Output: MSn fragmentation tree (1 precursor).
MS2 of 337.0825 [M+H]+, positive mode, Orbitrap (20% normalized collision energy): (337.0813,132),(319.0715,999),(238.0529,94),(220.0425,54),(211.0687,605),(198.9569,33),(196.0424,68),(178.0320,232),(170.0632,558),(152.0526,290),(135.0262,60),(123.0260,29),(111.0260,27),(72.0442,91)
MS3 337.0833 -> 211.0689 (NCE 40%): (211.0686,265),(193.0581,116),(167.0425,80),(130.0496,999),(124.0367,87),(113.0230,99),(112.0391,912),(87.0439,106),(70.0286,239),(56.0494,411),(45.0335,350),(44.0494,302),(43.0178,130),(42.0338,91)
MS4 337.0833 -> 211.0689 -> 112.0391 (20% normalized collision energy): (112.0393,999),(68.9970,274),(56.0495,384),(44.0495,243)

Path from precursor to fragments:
C13H16F3N2O3S+ -(C6H6OS)-> C7H10F3N2O2+ -(C2H4F3N)-> C5H6NO2+
{"formula": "C13H15F3N2O3S", "smiles": "O=C(CC(=O)N1CCOC(c2cccs2)C1)NCC(F)(F)F"}
